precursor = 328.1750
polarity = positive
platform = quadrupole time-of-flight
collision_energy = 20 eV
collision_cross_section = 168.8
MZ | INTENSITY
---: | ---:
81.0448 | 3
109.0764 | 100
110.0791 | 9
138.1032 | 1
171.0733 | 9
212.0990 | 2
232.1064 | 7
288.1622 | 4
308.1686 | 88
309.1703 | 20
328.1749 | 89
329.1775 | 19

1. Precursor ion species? [M+H]+
2. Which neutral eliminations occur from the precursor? FH (hydrogen fluoride) to 308.1686
3. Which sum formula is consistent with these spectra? C15H20F3N5
4. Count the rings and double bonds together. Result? 7
5. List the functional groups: secondary amine; imidazole; pyrazole; trifluoromethyl
6. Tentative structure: CCn1cc(CNCC2CCc3nc(C(F)(F)F)cn3C2)cn1
